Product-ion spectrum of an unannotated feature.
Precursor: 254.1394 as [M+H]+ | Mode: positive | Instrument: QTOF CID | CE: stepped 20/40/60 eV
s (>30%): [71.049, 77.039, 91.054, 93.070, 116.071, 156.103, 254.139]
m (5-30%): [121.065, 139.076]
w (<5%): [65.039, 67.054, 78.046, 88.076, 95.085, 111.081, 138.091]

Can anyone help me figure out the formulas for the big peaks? 93.070 C7H9+; 77.039 C6H5+; 71.049 C4H7O+. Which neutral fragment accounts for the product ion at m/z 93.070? C6H11NO4. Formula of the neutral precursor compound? C13H19NO4. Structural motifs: carboxylic acid; amide. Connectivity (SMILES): O=C(O)C1CC2CC(NC(=O)C3CCCO3)C2C1.
